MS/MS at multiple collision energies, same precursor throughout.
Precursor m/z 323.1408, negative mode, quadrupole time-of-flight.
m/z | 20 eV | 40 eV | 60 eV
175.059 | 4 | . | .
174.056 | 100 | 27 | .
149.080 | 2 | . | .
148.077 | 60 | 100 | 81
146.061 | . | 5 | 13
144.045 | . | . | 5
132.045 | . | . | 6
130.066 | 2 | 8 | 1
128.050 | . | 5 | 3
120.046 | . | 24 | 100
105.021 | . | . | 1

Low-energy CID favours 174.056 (C10H8NO2-), whereas high-energy CID favours 120.046 (C7H6NO-).
Which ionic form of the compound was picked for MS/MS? [M-H]-. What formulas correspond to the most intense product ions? 174.056 C10H8NO2-, 148.077 C9H10NO-, 146.061 C9H8NO-, 120.046 C7H6NO-. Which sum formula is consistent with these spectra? C19H20N2O3. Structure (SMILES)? Cc1ccccc1C(=O)NCC(=O)N1CCCc2cccc(O)c21.
